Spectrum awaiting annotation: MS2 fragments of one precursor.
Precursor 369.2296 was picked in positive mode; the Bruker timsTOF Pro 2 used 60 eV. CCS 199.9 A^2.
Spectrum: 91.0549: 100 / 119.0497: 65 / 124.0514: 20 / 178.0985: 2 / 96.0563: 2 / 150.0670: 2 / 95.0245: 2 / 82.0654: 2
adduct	[M+H]+
formula	C21H28N4O2
smiles	C(Oc1cncc(N2CCC(NC(=O)c3ccccc3C)CC2)n1)C(C)C
